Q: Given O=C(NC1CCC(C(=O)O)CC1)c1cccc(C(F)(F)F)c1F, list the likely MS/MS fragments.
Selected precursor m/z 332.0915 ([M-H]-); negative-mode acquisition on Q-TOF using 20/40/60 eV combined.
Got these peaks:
+++ [> 30 %]: 143.0112 [C7H2F3-] 163.0187 332.0898 [C15H14F4NO3-]
++ [5–30 %]: 124.0780 168.0668 [C8H10NO3-]
+ [≤ 5 %]: 125.0604 [C7H9O2-]
CCS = 178.7
